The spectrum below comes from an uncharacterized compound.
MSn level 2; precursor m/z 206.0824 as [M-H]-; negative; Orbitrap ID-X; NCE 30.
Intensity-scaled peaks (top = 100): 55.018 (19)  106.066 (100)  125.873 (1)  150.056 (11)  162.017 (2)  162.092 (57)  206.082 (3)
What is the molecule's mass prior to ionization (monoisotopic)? 207.0895. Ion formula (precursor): C11H12NO3-. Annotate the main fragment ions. 162.092 C10H12NO-, 106.066 C7H8N-, 55.018 C3H3O-. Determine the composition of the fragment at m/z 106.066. C7H8N-. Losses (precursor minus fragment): CO2 (carbon dioxide) to 162.092. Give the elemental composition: C11H13NO3. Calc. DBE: 6. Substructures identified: carboxylic acid, amide, benzene ring. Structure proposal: CCC(=O)Nc1ccc(C)cc1C(=O)O.
